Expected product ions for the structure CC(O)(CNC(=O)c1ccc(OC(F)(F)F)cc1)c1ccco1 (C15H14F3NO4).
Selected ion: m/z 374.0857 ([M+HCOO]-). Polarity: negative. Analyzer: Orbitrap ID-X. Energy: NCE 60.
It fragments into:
HIGH (over 30%): 44.9977, 70.0293, 84.9901, 98.0243, 260.0540
MID (5 to 30%): 41.9980, 67.0184
LOW (up to 5%): 159.0322, 174.0557, 218.0432, 231.0273
